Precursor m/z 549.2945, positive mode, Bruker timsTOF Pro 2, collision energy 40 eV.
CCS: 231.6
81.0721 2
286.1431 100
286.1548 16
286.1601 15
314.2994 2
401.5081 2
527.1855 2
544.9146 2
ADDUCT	[2M+Na]+
NEUTRAL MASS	263.1521
FORMULA	C15H21NO3
GROUPS	carboxylic acid, amide, benzene ring
SMILES	Cc1ccc(C(C)(C)C(=O)NC(C)CC(=O)O)cc1
